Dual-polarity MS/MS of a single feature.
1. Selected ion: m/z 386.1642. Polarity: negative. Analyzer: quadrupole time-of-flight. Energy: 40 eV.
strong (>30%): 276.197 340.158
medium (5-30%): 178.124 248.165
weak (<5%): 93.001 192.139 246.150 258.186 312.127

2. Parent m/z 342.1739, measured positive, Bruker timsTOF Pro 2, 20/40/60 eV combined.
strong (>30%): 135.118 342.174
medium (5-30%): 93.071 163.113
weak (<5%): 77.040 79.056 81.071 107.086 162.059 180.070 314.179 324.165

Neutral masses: 341.1660 from 386.1642 as [M+HCOO]-, 341.1666 from 342.1739 as [M+H]+.
1. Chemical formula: C17H27NO4S
2. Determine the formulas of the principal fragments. from the [M+H]+ precursor, 324.165 C17H26NO3S+, 163.113 C11H15O+, 135.118 C10H15+, 107.086 C8H11+, 93.071 C7H9+
3. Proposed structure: O=C(NCC1(O)CCS(=O)(=O)CC1)C1C2CC3CC(C2)CC1C3
